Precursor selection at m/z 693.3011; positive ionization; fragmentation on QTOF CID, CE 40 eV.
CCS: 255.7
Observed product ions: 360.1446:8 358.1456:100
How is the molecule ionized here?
[2M+Na]+
Uncharged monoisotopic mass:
335.1555
Molecular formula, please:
C18H25NO3S
Which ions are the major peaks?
358.1456 C18H25NNaO3S+
